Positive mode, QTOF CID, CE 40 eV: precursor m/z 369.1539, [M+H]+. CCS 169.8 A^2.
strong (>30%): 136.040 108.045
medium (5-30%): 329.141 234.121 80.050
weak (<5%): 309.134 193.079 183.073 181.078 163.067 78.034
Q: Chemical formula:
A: C17H19F3N4O2
Q: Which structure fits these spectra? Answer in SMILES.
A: CN(CC1CCc2nc(C(F)(F)F)cn2C1)C(=O)Cn1ccccc1=O
